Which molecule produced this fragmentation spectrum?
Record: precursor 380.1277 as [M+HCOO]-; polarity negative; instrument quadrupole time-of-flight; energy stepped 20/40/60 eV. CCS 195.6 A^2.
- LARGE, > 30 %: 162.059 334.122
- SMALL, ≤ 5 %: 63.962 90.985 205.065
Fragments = 334.122 C16H20N3O3S-; 162.059 C6H12NO2S-; 90.985 C2H3O2S-
Formula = C16H21N3O3S
Groups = sulfone; nitrile; urea; benzene ring
Smiles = CC1CCS(=O)(=O)CCN1C(=O)NCCc1cccc(C#N)c1
Name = N-[2-(3-cyanophenyl)ethyl]-5-methyl-1,1-dioxo-1lambda6,4-thiazepane-4-carboxamide
